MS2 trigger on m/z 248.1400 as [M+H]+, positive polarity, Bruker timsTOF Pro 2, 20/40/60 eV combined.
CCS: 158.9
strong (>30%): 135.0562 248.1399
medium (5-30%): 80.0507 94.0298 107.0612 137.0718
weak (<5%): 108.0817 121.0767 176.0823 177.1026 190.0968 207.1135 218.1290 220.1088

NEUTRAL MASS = 247.1321
PRECURSOR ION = C13H18N3O2+
FRAGMENTS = 218.1290 C12H16N3O+, 137.0718 C7H9N2O+, 135.0562 C7H7N2O+, 107.0612 C6H7N2+, 94.0298 C5H4NO+, 80.0507 C5H6N+
NEUTRAL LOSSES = CH2O (formaldehyde) to 218.1290
FORMULA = C13H17N3O2
RDBE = 7
GROUPS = amide, pyrimidine
SMILES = Cc1ncc(C(=O)N(C2CC2)C2COC2)c(C)n1
